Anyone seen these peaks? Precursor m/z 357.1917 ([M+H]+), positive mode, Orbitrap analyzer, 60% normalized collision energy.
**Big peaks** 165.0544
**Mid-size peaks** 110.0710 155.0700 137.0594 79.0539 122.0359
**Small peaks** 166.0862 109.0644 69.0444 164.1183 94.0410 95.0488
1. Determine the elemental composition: C19H24N4O3
2. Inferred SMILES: COc1ccc(C(=O)N2CCC(Nc3ccnc(C)n3)CC2)cc1OC
